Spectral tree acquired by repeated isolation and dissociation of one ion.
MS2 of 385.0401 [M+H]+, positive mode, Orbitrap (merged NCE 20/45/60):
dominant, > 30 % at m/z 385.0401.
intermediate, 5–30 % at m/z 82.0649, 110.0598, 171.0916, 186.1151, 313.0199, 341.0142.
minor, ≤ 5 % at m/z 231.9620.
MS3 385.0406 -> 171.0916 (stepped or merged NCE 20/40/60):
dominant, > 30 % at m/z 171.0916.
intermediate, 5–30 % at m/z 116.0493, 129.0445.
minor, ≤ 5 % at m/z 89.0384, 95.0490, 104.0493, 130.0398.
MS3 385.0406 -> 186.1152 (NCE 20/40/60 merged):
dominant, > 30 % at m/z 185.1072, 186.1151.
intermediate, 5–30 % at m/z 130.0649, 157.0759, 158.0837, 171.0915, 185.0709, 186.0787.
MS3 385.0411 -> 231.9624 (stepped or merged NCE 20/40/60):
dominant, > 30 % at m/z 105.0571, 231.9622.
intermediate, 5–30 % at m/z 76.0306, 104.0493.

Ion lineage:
C15H18IN2O2+ -(C4H7IO2)-> C11H11N2+
C15H18IN2O2+ -(C3H4IO2)-> C12H14N2+
C15H18IN2O2+ -(C8H11NO2)-> C7H7IN+
Q: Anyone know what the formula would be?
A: C15H17IN2O2
Q: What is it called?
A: 1-(4-Iodophenyl)-3-morpholino-5,6-dihydropyridin-2(1H)-one
Q: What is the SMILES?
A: O1CCN(C2=CCCN(c3ccc(I)cc3)C2=O)CC1
